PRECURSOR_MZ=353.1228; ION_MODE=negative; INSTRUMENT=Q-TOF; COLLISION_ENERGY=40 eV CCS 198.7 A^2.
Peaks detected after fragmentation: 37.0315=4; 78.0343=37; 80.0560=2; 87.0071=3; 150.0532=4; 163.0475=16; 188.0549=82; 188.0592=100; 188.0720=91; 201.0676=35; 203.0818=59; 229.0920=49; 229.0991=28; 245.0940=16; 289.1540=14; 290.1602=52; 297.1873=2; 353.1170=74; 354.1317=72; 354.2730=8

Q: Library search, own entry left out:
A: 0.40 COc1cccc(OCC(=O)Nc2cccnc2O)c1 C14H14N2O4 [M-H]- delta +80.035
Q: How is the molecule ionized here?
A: [M-H]-
Q: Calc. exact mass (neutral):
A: 354.1304
Q: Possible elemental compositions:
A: C16H17F3N4O2 (-0.8 ppm), C11H18ClF3N8 (+1.6 ppm), C11H20F6N4S (-3.4 ppm); 86 CHNOPSFCl formulas within 10 ppm
Q: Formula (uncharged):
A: C16H17F3N4O2
Q: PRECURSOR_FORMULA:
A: C16H16F3N4O2-
Q: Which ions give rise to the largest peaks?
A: 203.0818 C11H11N2O2-, 188.0720 C11H10NO2-, 188.0592 C10H8N2O2-, 163.0475 C6H6F3N2-, 78.0343 C5H4N-
Q: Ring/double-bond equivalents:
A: 9
Q: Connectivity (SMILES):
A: Cn1cc(C(F)(F)F)nc1C1CCCN(C(=O)c2cc[nH]c(=O)c2)C1
